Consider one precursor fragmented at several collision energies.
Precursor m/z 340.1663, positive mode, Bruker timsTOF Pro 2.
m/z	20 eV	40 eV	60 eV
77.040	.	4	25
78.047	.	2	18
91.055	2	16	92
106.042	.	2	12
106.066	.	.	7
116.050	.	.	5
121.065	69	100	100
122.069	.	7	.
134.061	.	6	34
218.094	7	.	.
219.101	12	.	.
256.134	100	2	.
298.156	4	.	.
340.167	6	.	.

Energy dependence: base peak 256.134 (C16H18NO2+) at low CE -> 121.065 (C8H9O+) at high CE.
What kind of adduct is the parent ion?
[M+H]+
Suggest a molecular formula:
C19H21N3O3
Assigned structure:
c1cc(COc2cccc(NCc3noc(C)n3)c2C)cc(OC)c1
